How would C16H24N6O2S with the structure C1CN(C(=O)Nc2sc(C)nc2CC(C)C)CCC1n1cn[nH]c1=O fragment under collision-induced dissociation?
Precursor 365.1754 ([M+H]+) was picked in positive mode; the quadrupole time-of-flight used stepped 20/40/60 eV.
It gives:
mass=125.0174 y=11
mass=126.0250 y=8
mass=154.0202 y=10
mass=169.1092 y=13
mass=195.0884 y=2
mass=197.0753 y=100
mass=365.1759 y=4
CCS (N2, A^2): 187.2
